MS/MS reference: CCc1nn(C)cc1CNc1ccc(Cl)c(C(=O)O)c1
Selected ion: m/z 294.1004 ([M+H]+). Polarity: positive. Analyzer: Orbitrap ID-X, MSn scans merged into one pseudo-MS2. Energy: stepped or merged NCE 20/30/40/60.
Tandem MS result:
# major (> 30 %)
123.0916 [C7H11N2+],184.0161 [C8H7ClNO2+],294.1011 [C14H17ClN3O2+]
# moderate (5–30 %)
42.0338,68.0493,111.0917 [C6H11N2+],121.0760 [C7H9N2+],276.0904 [C14H15ClN3O+]
